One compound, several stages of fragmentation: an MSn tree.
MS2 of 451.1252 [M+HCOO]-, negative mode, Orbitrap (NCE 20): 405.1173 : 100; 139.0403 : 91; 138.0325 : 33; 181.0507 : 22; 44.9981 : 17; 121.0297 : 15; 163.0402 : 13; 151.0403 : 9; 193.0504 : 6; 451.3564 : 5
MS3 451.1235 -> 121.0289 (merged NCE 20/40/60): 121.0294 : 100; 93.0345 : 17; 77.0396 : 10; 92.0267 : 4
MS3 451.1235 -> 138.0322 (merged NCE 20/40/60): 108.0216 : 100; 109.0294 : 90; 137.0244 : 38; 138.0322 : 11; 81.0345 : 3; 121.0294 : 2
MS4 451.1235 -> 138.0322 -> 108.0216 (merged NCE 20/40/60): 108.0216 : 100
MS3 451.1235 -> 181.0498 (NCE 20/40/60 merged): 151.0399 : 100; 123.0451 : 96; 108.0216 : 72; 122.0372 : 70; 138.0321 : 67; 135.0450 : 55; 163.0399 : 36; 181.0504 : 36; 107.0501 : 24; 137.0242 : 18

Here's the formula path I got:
C21H23O11- -(C14H18O9)-> C7H5O2-
C21H23O11- -(C14H17O8)-> C7H6O3- -(CH2O)-> C6H4O2-
C21H23O11- -(C12H14O7)-> C9H9O4-
formula	C20H22O9
class	Organooxygen compounds / Carbohydrates and carbohydrate conjugates
name	Nigracin
smiles	O=C(OCC1OC(Oc2ccc(O)cc2CO)C(O)C(O)C1O)c1ccccc1
main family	Salicaceae
